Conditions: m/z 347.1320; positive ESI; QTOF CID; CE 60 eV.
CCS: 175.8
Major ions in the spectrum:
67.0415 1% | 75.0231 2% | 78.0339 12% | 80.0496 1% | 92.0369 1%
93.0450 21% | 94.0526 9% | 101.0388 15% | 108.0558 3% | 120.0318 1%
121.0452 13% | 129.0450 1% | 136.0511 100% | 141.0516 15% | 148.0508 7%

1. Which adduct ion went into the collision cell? [M+H]+
2. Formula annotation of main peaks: 148.0508 C7H6N3O+; 141.0516 C8H7F2+; 121.0452 C8H6F+; 101.0388 C8H5+; 78.0339 C5H4N+
3. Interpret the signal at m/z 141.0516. C8H7F2+
4. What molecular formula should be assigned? C17H16F2N4O2
5. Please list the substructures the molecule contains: amide, benzene ring, pyridine, aryl fluoride
6. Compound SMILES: c1ccc(F)c(CCNC(=O)CCn2nc3ccccn3c2=O)c1F
